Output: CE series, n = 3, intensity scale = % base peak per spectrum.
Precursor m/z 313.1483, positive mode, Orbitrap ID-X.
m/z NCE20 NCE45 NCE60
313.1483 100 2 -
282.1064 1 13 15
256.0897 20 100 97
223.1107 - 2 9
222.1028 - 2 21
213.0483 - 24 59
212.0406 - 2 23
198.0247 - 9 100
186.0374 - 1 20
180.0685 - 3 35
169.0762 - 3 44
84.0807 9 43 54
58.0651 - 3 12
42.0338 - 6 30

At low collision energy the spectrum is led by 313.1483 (C17H21N4S+); at high energy, 198.0247 (C11H6N2S+) takes over.
Question: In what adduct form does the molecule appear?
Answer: [M+H]+
Question: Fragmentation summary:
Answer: 282.1064 C16H16N3S+; 256.0897 C14H14N3S+; 213.0483 C12H9N2S+; 212.0406 C12H8N2S+; 198.0247 C11H6N2S+; 186.0374 C11H8NS+; 169.0762 C11H9N2+; 84.0807 C5H10N+
Question: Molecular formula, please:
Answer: C17H20N4S
Question: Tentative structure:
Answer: Cc1cc2c(s1)Nc1ccccc1N=C2N1CCN(C)CC1
Question: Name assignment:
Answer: olanzapine
